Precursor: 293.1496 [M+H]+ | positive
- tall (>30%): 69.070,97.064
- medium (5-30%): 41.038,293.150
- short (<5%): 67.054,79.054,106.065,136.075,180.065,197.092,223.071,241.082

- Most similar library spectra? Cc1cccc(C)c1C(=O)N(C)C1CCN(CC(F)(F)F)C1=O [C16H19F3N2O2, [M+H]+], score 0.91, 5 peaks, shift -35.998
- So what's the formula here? C15H20N2O4
- Best-matching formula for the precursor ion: C15H21N2O4+
- Canonical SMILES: CCC1(C(=O)N2CCC(c3cc(C(=O)O)on3)CC2)CC1
- Instrument: Orbitrap ID-X
- Which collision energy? stepped or merged NCE 20/30/60
